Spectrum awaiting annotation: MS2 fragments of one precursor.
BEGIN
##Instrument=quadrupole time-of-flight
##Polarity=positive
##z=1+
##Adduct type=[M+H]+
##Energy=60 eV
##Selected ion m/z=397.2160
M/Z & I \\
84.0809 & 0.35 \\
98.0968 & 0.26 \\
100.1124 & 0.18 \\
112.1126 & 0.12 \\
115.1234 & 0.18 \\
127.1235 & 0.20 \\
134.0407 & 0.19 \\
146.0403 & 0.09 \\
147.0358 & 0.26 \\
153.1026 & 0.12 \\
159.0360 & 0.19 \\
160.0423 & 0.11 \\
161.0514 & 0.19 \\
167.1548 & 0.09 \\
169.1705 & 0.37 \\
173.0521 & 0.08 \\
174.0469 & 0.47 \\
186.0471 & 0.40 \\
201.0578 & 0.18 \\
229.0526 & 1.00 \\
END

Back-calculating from [M+H]+, 397.2160 - 1.0073 yields a neutral mass of 396.2087 Da.
Entry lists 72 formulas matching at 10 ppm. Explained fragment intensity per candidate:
C13H32N8O2S2 -0.6 ppm, 80%
C12H28N8O7 +1.6 ppm, 83%
C15H33ClN6O2S +3.3 ppm, 100%
C21H25FN6O +3.4 ppm, 98%
C14H33N6O3PS +3.7 ppm, 81%
Rather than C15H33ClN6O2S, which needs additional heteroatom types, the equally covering C21H25FN6O is selected (+3.4 ppm, RDBE 12).
Major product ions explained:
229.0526 C11H6FN4O+, loss of C10H20N2
186.0471 C10H5FN3+, loss of C11H21N3O
174.0469 C9H5FN3+, loss of C12H21N3O
169.1705 C10H21N2+, loss of C11H5FN4O
161.0514 C9H6FN2+, loss of C12H20N4O
159.0360 C9H4FN2+, loss of C12H22N4O
127.1235 C7H15N2+, loss of C14H11FN4O
98.0968 C6H12N+, loss of C15H14FN5O
84.0809 C5H10N+, loss of C16H16FN5O
We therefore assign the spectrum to CC1CN(C(=O)Nc2ccn(-c3cccc(F)c3C#N)n2)CCN(C2CCC2)C1, a compound of formula C21H25FN6O.
